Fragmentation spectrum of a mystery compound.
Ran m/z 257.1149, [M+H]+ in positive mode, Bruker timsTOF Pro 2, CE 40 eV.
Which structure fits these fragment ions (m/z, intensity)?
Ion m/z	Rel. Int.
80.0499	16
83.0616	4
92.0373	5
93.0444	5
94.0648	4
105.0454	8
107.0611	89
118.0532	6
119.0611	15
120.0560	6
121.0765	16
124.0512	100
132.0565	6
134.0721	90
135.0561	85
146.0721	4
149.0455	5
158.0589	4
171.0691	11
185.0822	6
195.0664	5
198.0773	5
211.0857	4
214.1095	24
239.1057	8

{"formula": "C12H12N6O", "groups": "pyrazole; pyrimidine", "smiles": "n1c(C=Cc2ccn(C)n2)[nH]c(=O)c2cnn(C)c12"}
